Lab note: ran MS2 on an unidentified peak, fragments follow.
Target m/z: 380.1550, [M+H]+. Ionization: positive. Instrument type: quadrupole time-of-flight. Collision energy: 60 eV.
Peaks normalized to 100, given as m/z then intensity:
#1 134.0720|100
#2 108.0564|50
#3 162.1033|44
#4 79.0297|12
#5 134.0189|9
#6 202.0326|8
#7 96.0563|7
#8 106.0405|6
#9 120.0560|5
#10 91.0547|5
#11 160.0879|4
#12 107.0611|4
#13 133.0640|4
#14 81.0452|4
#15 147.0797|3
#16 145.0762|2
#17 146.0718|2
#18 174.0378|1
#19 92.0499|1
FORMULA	C20H21N5OS
SMILES	O=C(NC1CCCN(c2ncccn2)C1)c1csc(Cc2ccccc2)n1
